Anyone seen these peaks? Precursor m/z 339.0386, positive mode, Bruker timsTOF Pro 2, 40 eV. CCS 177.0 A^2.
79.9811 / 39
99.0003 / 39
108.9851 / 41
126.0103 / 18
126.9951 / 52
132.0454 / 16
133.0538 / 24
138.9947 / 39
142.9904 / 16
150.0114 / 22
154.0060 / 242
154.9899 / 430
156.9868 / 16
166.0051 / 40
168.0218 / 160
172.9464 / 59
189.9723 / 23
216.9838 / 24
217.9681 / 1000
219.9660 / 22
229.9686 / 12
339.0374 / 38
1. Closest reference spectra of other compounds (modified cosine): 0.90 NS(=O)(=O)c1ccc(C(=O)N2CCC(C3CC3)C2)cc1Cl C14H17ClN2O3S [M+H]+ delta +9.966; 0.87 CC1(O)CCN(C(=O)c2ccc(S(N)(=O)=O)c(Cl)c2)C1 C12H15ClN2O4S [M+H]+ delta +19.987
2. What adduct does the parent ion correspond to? [M+H]+
3. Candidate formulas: C10H8Cl2N10 (+0.8 ppm), C10H12F2N4O3S2 (-1.7 ppm), C12H13ClF2N2O3S (+2.9 ppm), C14H11ClF4O3 (-5.8 ppm), C14H12FN2O3PS (+6.8 ppm); 131 CHNOPSFCl formulas within 10 ppm
4. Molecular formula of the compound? C12H13ClF2N2O3S
5. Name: 2-chloro-4-[3-(2,2-difluoroethyl)azetidine-1-carbonyl]benzene-1-sulfonamide
6. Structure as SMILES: NS(=O)(=O)c1ccc(C(=O)N2CC(CC(F)F)C2)cc1Cl
